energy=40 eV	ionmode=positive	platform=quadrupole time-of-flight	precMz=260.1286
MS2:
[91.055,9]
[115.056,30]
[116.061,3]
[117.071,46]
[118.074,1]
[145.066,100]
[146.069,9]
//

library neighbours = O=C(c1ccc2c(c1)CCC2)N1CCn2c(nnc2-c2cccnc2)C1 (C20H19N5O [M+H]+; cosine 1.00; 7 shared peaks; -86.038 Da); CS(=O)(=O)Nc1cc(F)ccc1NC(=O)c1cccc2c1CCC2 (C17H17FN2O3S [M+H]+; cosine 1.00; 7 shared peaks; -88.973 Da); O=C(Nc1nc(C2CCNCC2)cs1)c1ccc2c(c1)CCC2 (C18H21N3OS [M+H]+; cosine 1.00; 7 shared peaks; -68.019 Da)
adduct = [M+H]+
neutral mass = 259.1208
formula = C15H17NO3
fragments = 145.066 C10H9O+, 117.071 C9H9+, 115.056 C9H7+, 91.055 C7H7+
diagnostic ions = 91.055 = benzyl/tropylium
name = 1-(2,3-dihydro-1H-indene-5-carbonyl)pyrrolidine-3-carboxylic acid
smiles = O=C(O)C1CCN(C(=O)c2ccc3c(c2)CCC3)C1
